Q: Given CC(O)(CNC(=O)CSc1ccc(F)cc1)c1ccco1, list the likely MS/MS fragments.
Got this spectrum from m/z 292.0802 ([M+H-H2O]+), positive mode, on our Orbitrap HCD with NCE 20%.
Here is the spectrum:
m/z;Height
96.0802;10
124.0751;100
141.0164;7
165.0779;4
292.0801;8
